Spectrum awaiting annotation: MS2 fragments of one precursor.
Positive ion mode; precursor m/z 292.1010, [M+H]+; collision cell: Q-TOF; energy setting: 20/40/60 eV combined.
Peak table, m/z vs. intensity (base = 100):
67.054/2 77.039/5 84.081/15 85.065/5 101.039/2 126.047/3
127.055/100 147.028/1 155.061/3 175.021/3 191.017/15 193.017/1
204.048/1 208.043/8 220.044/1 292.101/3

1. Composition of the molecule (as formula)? C15H17NO3S
2. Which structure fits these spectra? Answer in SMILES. O=S(=O)(NCC1CCCO1)c1ccc2ccccc2c1
